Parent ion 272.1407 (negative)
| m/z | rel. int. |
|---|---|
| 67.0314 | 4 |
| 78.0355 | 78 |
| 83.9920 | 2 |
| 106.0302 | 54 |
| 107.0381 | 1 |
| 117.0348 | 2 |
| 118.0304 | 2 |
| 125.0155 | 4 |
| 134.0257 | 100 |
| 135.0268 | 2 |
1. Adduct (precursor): [M-H]-
2. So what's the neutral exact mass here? 273.1477
3. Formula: C15H19N3O2
4. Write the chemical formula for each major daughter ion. 134.0257 C7H4NO2-, 106.0302 C6H4NO-, 78.0355 C5H4N-, 67.0314 C3H3N2-
5. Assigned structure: CC(C)Oc1ccc(NC(=O)CCn2cccn2)cc1
6. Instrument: Bruker timsTOF Pro 2
7. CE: 60 eV
8. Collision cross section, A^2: 173.0
